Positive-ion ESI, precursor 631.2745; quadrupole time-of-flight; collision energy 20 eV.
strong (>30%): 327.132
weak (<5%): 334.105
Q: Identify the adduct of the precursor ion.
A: [2M+Na]+
Q: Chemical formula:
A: C16H20N2O4
Q: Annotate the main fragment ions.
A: 327.132 C16H20N2NaO4+
